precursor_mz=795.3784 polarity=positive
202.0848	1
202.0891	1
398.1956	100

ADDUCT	[2M+H]+
NEUTRAL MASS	397.1862
FORMULA	C19H23N7O3
SMILES	O=C(Cn1cnnn1)N1CCN(C(=O)c2ccc(CN3CCCC3=O)cc2)CC1
INSTRUMENT	Bruker timsTOF Pro 2
COLLISION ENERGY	20 eV
CCS	257.6
